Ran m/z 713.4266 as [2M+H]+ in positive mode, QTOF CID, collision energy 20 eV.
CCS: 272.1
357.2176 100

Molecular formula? C21H28N2O3
Major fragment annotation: 357.2176 C21H29N2O3+
IHD? 9
